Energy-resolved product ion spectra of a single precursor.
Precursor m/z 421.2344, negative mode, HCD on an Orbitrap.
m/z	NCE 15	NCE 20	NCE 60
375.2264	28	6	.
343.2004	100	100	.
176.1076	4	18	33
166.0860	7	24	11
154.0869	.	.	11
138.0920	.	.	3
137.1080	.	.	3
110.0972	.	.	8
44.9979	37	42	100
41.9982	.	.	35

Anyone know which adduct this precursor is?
[M+HCOO]-
Note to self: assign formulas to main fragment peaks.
176.1076 C11H14NO-, 154.0869 C8H12NO2-, 44.9979 CHO2-, 41.9982 CNO-
Q: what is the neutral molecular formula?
C21H32N2O4
SMILES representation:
COC(=O)C(CC(C)C)NC(=O)CCNC(=O)c1ccc(C(C)(C)C)cc1
